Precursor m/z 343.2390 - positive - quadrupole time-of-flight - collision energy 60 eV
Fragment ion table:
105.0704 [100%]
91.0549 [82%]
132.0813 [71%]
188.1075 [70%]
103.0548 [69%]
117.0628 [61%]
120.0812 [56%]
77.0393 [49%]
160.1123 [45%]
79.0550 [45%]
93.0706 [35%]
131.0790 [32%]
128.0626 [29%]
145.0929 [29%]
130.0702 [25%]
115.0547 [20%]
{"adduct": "[M+H]+", "formula": "C21H30N2O2", "smiles": "O=C1CCCN1Cc1ccc(CNC2CCOCC23CCCC3)cc1"}
